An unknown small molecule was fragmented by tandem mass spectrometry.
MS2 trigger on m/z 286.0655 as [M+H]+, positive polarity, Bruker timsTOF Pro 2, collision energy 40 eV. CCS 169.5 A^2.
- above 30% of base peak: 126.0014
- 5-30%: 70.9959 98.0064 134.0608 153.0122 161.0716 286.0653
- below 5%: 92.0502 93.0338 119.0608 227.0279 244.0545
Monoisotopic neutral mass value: 285.0572. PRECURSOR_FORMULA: C14H12N3O2S+. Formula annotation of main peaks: 153.0122 C6H5N2OS+, 134.0608 C8H8NO+, 93.0338 C6H5O+, 92.0502 C6H6N+. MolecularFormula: C14H11N3O2S. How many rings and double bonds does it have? 11. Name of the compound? N-(4-{thieno[3,2-d]pyrimidin-4-yloxy}phenyl)acetamide. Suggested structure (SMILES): CC(=O)Nc1ccc(Oc2ncnc3ccsc23)cc1.
